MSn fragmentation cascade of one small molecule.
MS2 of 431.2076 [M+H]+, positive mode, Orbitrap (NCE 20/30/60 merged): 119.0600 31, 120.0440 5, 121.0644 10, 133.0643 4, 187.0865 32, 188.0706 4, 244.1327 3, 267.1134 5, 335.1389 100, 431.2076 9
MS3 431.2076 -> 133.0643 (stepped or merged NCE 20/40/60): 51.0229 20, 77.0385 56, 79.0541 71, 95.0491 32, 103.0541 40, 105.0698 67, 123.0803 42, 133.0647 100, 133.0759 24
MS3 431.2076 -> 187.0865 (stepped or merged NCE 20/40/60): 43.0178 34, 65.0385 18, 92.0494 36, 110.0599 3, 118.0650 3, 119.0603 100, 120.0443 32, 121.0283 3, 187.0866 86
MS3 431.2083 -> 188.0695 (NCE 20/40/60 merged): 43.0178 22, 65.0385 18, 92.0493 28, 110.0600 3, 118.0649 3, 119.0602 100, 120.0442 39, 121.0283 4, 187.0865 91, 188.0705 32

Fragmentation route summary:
C25H27N4O3+ -(C16H18N4O2)-> C9H9O+
C25H27N4O3+ -(C14H16N2O2)-> C11H11N2O+
- What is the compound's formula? C25H26N4O3
- Deduced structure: COc1ccc(CC(=O)Nc2ccc(-c3nc(Cn4nc(C)cc4C)c(C)o3)cc2)cc1
